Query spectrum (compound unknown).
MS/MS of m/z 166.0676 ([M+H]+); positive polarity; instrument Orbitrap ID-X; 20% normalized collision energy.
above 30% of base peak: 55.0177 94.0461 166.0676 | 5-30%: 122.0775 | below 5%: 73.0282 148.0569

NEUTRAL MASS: 165.0601
FRAGMENTS: 122.0775 C5H10F2N+; 94.0461 C3H6F2N+; 55.0177 C3H3O+
FORMULA: C6H9F2NO2
SMILES: C(C(F)F)N1CC(C(=O)O)C1
